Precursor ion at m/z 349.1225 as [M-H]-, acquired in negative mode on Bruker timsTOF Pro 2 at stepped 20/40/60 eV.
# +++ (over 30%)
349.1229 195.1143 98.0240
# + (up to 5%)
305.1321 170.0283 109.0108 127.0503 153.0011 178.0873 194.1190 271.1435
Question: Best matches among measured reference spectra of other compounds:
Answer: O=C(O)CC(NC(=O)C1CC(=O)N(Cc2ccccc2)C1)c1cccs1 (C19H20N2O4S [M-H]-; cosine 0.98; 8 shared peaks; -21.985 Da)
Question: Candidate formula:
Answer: C17H22N2O4S
Question: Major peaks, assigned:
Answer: 305.1321 C16H21N2O2S-, 195.1143 C10H15N2O2-, 170.0283 C7H8NO2S-, 98.0240 C4H4NO2-
Question: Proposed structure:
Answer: O=C(O)CC(NC(=O)C1CC(=O)N(C2CCCC2)C1)c1cccs1
